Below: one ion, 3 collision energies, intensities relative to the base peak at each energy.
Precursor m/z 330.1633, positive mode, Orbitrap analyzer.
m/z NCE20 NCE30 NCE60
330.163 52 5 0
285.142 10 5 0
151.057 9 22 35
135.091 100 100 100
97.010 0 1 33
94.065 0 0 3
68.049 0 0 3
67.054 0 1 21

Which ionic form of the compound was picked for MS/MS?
[M+H]+
Major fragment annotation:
151.057 C9H11S+; 135.091 C8H11N2+; 97.010 C5H5S+; 67.054 C5H7+
Neutral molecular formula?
C18H23N3OS
2D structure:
Cn1nc(CNC(=O)C2(c3cccs3)CCCC2)cc1C1CC1
